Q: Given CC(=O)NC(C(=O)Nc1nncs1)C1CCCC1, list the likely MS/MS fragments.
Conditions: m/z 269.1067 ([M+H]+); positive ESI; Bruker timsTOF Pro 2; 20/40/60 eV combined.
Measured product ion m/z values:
79.055 3 C6H7+
81.071 24 C6H9+
98.097 83 C6H12N+
102.013 65 C2H4N3S+
140.107 100 C8H14NO+
168.102 6 C9H14NO2+
CCS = 230.1
